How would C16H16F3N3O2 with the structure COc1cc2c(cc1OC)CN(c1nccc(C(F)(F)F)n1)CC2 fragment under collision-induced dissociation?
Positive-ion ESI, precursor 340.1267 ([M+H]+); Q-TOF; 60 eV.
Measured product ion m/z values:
77.039	69	C6H5+
79.054	61	C6H7+
91.054	79	C7H7+
102.016	38
103.055	83	C8H7+
104.062	29
105.070	55	C8H9+
107.050	71	C7H7O+
119.050	80	C8H7O+
121.065	77
129.026	58	C5H3F2N2+
131.050	59	C9H7O+
133.065	33
134.073	77
135.045	100	C8H7O2+
147.017	36	C5H2F3N2+
150.068	85
156.037	60
176.044	96
264.074	31	C13H9F3N3+
Ion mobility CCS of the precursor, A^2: 179.6
